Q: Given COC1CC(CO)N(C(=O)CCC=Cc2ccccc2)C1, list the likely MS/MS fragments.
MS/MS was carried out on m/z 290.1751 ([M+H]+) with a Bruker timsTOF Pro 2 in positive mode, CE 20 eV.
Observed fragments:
BIG PEAKS [30-100%]: [132.102 [C6H14NO2+], 290.175 [C17H24NO3+]]
MID-SIZE PEAKS [5-30%]: [100.076 [C5H10NO+], 114.092 [C6H12NO+], 117.070 [C9H9+]]
SMALL PEAKS [0-5%]: [82.066 [C5H8N+], 272.164 [C17H22NO2+]]
Collision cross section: 244.4
